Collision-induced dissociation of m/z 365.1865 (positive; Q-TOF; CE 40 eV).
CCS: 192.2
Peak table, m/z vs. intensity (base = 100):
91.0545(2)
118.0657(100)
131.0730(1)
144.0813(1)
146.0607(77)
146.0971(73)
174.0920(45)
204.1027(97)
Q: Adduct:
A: [M+H]+
Q: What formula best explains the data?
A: C22H24N2O3
Q: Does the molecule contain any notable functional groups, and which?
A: amide; benzene ring
Q: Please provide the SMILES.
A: O=C(COCC(=O)N1CCCc2ccccc21)N1CCCc2ccccc21
